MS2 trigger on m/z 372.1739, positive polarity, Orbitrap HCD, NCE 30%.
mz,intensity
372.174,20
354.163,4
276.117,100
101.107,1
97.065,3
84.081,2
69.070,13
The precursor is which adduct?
[M+H]+
Fragmentation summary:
354.163 C20H24N3OS+, 276.117 C14H18N3OS+, 69.070 C5H9+
Which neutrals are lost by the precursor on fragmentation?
H2O (water) to 354.163
Neutral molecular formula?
C20H25N3O2S
Translate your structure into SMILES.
COc1ccccc1-c1nnc(C2CCN(C(=O)C3CCCC3)CC2)s1
